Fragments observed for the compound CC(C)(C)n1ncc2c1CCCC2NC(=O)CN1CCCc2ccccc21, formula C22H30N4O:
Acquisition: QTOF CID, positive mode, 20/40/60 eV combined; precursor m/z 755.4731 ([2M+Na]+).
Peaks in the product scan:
S, above 30% of base peak: 389.232 [C22H30N4NaO+]. M, 5-30%: 213.100 [C11H14N2NaO+]. W, below 5%: 121.077 [C7H9N2+], 177.139 [C11H17N2+].
CCS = 276.2
